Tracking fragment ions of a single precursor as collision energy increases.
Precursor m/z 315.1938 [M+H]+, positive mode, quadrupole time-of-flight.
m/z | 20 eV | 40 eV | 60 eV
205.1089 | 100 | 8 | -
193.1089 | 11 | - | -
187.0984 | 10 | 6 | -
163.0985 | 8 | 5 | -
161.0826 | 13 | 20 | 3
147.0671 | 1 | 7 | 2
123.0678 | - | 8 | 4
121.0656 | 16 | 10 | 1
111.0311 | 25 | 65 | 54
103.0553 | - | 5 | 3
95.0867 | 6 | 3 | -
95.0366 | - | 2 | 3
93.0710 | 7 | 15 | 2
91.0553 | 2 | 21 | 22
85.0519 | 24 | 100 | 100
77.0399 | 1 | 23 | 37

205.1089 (C10H13N4O+) dominates at low energy and 85.0519 (C2H5N4+) at high energy.
Fragments: 205.1089 C10H13N4O+; 193.1089 C9H13N4O+; 161.0826 C8H9N4+; 121.0656 C8H9O+; 111.0311 C3H3N4O+; 93.0710 C7H9+; 91.0553 C7H7+; 85.0519 C2H5N4+
Formula: C16H22N6O
Smiles: C(C#C)CC1(CCC(=O)Nc2ncn(C3CCCCC3)n2)N=N1
